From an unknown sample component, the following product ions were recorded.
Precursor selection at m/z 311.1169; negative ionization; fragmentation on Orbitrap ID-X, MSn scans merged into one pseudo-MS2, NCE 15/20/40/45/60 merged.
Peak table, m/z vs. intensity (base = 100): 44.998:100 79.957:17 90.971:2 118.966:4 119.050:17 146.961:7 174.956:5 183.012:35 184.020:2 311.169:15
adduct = [M+HCOO]-
neutral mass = 266.1186
formula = C14H19ClN2O
rdbe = 6
smiles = O=C(NCCc1cccc(Cl)c1)NCC1CCC1
